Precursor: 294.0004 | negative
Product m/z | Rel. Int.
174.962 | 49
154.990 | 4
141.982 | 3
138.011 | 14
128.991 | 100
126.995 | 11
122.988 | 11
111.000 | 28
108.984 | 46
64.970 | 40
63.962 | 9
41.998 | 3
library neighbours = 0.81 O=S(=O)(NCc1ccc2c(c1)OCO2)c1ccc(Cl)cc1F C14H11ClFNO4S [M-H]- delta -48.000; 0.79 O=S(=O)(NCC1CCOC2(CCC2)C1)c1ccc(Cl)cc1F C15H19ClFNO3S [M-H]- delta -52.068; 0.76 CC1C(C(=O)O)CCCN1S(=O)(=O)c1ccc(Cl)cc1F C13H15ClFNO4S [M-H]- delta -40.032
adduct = [M-H]-
formula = C10H11ClFNO4S
precursor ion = C10H10ClFNO4S-
smiles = N(C)(CCC(=O)O)S(=O)(=O)c1ccc(Cl)cc1F
instrument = Orbitrap ID-X
collision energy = NCE 60
